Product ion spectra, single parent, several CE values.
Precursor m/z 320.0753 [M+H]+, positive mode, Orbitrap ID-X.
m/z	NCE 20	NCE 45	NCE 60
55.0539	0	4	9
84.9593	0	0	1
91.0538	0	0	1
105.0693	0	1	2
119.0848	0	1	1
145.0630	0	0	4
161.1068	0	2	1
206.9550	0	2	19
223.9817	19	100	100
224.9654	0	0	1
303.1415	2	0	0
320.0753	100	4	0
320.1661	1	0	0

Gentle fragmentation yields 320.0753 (C15H19BrN3+) as the main ion, while stronger fragmentation makes 223.9817 (C8H7BrN3+) the main ion.
1. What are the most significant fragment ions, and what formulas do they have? 223.9817 C8H7BrN3+; 206.9550 C8H4BrN2+
2. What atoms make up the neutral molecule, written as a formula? C15H18BrN3
3. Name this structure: N-(6-bromo-4-quinazolinyl)-N-cycloheptylamine
4. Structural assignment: Brc1ccc2ncnc(NC3CCCCCC3)c2c1
